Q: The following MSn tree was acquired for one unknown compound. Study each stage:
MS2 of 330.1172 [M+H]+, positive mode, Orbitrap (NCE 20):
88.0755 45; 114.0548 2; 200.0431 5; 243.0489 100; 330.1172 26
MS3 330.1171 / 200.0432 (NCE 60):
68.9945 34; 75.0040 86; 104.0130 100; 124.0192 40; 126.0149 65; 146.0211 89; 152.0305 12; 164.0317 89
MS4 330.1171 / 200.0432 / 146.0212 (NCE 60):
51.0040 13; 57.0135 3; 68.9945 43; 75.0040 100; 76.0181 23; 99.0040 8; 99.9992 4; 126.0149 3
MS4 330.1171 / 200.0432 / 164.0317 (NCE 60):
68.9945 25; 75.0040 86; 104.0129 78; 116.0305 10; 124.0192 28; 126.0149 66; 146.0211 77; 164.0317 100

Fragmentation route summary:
C13H15F3N5O2+, minus C5H10N2O2 gives C8H5F3N3+, minus C2H2N2 gives C6H3F3N+
Chemical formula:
C13H14F3N5O2
Assigned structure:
c1(CNC(=O)N2CCOCC2)nnc2cc(C(F)(F)F)ccn12
